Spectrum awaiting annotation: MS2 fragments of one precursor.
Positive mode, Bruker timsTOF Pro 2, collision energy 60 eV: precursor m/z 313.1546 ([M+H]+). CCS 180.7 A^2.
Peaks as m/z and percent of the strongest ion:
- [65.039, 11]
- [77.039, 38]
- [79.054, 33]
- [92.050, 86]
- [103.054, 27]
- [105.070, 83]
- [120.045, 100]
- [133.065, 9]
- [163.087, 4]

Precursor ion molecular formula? C18H21N2O3+
Any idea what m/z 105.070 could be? C8H9+
Formula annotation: C18H20N2O3
Does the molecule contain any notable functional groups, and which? amide, alcohol, benzene ring
Structure, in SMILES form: Cc1ccc(C)c(C(=O)Nc2ccc(C(=O)NCCO)cc2)c1
